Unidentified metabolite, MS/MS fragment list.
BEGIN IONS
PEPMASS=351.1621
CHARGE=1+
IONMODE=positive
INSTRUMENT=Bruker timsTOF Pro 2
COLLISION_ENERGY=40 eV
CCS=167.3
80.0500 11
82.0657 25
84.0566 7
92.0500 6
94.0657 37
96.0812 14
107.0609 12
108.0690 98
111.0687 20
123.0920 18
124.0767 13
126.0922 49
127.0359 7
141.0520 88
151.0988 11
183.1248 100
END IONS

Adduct [M+H]+ -> M = 351.1621 - 1.0073 = 350.1548 Da
Formula: C17H20F2N4O2, -1.7 ppm, RDBE 9 (one of 62 candidates at 10 ppm).
Annotated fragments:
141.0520 C8H7F2+, loss of C9H14N4O2
127.0359 C7H5F2+, loss of C10H16N4O2
126.0922 C7H12NO+, loss of C10H9F2N3O
107.0609 C6H7N2+, loss of C11H14F2N2O2
96.0812 C6H10N+, loss of C11H11F2N3O2
82.0657 C5H8N+, loss of C12H13F2N3O2
80.0500 C5H6N+, loss of C12H15F2N3O2
Cleaved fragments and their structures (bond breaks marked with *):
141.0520 *CCc1cccc(F)c1F
127.0359 *Cc1cccc(F)c1F
Record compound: 3-(2,3-difluorophenyl)-1-[(3S,4S)-3-methoxy-4-(1-methyl-1H-1,2,3-triazol-4-yl)pyrrolidin-1-yl]propan-1-one [C17H20F2N4O2] COC1CN(C(=O)CCc2cccc(F)c2F)CC1c1cn(C)nn1
